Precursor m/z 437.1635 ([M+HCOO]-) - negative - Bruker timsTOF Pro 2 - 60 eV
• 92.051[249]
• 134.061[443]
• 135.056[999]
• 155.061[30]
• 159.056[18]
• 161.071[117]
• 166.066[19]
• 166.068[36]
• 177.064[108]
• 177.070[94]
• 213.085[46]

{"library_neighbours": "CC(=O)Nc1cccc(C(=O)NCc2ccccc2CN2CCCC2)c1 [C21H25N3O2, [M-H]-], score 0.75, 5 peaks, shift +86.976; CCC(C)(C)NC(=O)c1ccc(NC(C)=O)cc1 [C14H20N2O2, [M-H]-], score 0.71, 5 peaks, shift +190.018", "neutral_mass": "392.1649", "candidate_formulas": "C22H21FN4O2 (+1.1 ppm), C17H24F4N4S (-1.2 ppm), C14H28F3N2O5P (-8.9 ppm), C18H32O5S2 (-9.7 ppm); 117 CHNOPSFCl formulas within 10 ppm", "formula": "C22H21FN4O2", "precursor_ion": "C23H22FN4O4-", "groups": "amide; benzene ring; pyrazole; aryl fluoride", "smiles": "CC(=O)Nc1cccc(C(=O)NC2CCCc3c2cnn3-c2ccccc2F)c1", "name": "3-acetamido-N-[1-(2-fluorophenyl)-4,5,6,7-tetrahydro-1H-indazol-4-yl]benzamide"}
